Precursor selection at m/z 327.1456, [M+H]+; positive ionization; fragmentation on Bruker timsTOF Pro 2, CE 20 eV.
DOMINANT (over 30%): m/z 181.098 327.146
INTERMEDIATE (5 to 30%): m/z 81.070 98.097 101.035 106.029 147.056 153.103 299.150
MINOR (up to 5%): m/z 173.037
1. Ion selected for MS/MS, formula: C17H19N4O3+
2. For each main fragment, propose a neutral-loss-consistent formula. 181.098 C9H13N2O2+, 153.103 C8H13N2O+, 106.029 C6H4NO+, 101.035 C3H5N2O2+, 81.070 C6H9+
3. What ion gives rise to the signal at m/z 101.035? C3H5N2O2+
4. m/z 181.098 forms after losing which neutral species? C8H6N2O
5. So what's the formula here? C17H18N4O3
6. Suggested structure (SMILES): O=C1CN(C(=O)c2cc(-c3cccnc3)on2)C2CCCCC2N1
7. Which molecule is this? 4-[5-(pyridin-3-yl)-1,2-oxazole-3-carbonyl]-decahydroquinoxalin-2-one
